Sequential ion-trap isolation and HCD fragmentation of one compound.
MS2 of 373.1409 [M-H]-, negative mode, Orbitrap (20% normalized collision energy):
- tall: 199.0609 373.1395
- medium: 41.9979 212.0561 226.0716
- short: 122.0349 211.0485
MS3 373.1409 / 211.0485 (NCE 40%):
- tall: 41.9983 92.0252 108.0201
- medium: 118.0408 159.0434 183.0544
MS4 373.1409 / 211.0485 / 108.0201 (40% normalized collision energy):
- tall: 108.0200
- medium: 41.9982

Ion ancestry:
C20H17N6O2-, minus C10H12NO gives C10H5N5O-
1. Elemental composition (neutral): C20H18N6O2
2. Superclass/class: Anilides
3. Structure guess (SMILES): C(C(=O)Nc1cc(C)ccc1C)n1cnc(-c2noc(-c3ccncc3)n2)c1
